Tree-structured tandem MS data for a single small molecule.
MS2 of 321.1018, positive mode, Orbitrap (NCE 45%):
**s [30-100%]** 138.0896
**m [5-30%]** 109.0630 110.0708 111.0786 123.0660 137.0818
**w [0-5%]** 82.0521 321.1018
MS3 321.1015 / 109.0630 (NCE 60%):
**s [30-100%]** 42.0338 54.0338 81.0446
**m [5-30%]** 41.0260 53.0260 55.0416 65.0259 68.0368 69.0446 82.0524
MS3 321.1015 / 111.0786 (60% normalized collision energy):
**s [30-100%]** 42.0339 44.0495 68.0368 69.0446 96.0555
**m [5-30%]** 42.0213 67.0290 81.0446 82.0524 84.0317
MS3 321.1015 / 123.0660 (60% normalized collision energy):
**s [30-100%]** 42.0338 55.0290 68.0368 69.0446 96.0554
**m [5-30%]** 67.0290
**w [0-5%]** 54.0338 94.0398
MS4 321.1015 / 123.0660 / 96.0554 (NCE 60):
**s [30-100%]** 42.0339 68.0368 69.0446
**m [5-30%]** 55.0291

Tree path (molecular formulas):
C14H17N4O3S+, minus C9H10NO3S gives C5H7N3+
C14H17N4O3S+, minus C9H10O3S gives C5H7N4+, minus CHN gives C4H6N3+
Adduct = [M+H]+
Formula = C14H16N4O3S
Smiles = O=S(=O)(Nc1cnc(N(C)C)nc1)c1ccc2c(c1)CCO2
